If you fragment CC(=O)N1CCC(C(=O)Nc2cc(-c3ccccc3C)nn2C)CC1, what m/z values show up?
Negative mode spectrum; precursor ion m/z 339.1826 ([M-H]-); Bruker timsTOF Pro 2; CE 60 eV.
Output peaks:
#m/e;Abundance;ion
171.0805;100;
184.0880;27;C11H10N3-
186.1038;29;C11H12N3-
198.0685;19;C11H8N3O-
297.1716;7;C17H21N4O-
